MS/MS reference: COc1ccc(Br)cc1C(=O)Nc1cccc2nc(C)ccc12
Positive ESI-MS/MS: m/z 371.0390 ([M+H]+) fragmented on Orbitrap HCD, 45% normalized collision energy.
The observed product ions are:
strong (>30%): 158.0838 [C10H10N2+] 160.0757 185.0710 [C11H9N2O+] 212.9546 [C8H6BrO2+]
medium (5-30%): 356.0152 [C17H13BrN2O2+] 371.0387 [C18H16BrN2O2+]
weak (<5%): 159.0679 312.0019 327.0129 [C16H12BrN2O+] 355.0077 [C17H12BrN2O2+]
